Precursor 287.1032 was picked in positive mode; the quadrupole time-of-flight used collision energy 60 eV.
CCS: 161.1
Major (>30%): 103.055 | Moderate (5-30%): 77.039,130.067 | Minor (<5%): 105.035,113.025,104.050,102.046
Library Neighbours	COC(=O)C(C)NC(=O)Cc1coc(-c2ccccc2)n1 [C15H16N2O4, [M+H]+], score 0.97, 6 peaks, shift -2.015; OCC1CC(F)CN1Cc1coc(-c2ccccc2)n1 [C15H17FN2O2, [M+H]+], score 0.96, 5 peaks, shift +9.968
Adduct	[M+H]+
Neutral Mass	286.0954
Candidate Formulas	C15H14N2O4 (+2.0 ppm), C12H15FN2O5 (-2.0 ppm), C14H17F2O2P (+8.7 ppm); 40 CHNOPSFCl formulas within 10 ppm
Formula	C15H14N2O4
Groups	carboxylic acid; amide; benzene ring
Smiles	O=C(O)C1CC1C(=O)NCc1coc(-c2ccccc2)n1
Name	2-{[(2-phenyl-1,3-oxazol-4-yl)methyl]carbamoyl}cyclopropane-1-carboxylic acid
